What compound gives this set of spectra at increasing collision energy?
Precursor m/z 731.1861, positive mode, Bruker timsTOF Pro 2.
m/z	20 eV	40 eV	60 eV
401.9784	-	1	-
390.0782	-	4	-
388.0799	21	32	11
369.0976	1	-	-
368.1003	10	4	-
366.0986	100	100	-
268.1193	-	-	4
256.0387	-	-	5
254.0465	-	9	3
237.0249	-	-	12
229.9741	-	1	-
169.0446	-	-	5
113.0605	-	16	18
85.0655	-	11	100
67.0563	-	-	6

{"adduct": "[2M+H]+", "formula": "C15H18F3NO4S", "smiles": "CS(=O)(=O)c1cc(CNC(=O)C2CCOCC2)cc(C(F)(F)F)c1"}
